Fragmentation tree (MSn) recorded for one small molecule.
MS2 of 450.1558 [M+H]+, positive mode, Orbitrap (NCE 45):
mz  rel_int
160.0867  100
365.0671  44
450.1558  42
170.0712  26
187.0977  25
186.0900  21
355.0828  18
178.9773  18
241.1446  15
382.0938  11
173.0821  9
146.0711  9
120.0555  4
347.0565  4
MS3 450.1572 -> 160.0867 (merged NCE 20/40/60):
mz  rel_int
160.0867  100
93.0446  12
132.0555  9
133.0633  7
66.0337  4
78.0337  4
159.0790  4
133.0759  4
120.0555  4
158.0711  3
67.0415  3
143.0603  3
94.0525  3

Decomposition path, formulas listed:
C21H23F3N5OS+ -(C12H13F3N2OS)-> C9H10N3+
1. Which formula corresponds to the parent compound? C21H22F3N5OS
2. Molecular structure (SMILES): O=C(c1ccc(C(F)(F)F)s1)N1CCC2(C1)Nc1cccnc1N=C2NC1CCCC1
